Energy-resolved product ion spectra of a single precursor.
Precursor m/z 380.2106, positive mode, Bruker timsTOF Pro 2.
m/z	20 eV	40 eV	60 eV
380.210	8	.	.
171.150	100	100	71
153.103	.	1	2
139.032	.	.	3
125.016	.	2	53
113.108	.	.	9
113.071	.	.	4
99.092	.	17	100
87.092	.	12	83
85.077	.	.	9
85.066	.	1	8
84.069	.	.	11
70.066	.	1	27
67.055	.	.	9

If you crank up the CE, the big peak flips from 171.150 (C9H19N2O+) to 99.092 (C5H11N2+).
{"adduct": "[M+H]+", "fragments": "171.150 C9H19N2O+; 125.016 C7H6Cl+; 99.092 C5H11N2+; 87.092 C4H11N2+; 84.069 C4H8N2+; 70.066 C4H8N+", "formula": "C20H30ClN3O2", "smiles": "CC(C)(CNC(=O)N1CCN(C2CCOCC2)CC1)c1ccc(Cl)cc1"}
